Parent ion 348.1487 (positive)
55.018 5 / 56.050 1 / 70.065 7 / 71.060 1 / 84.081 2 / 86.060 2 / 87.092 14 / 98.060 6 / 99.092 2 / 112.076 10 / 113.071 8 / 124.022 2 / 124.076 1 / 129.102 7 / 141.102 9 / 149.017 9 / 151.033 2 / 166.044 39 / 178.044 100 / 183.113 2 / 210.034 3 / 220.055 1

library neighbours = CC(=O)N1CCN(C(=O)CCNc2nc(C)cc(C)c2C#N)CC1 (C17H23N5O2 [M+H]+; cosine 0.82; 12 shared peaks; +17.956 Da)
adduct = [M+H]+
formula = C16H21N5O2S
fragments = 178.044 C8H8N3S+, 166.044 C7H8N3S+, 87.092 C4H11N2+
smiles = CC(=O)N1CCN(C(=O)CCNc2ncnc3scc(C)c23)CC1
instrument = Orbitrap ID-X
collision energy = 60% (normalized)
